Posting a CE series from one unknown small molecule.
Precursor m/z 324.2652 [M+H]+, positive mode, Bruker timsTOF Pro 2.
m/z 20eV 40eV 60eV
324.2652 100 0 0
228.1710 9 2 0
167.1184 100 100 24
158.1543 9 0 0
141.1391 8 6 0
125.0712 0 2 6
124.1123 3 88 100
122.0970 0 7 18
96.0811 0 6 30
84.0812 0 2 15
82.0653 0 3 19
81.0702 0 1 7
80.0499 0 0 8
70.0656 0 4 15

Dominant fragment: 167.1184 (C9H15N2O+) at low energy, 124.1123 (C8H14N+) at high energy.
FRAGMENTS: 167.1184 C9H15N2O+, 124.1123 C8H14N+, 122.0970 C8H12N+, 96.0811 C6H10N+, 84.0812 C5H10N+, 82.0653 C5H8N+, 70.0656 C4H8N+
FORMULA: C18H33N3O2
SMILES: O=C(NCCOC1CCCCCC1)NC1CCN(C2CC2)CC1
NAME: 1-[2-(cycloheptyloxy)ethyl]-3-(1-cyclopropylpiperidin-4-yl)urea
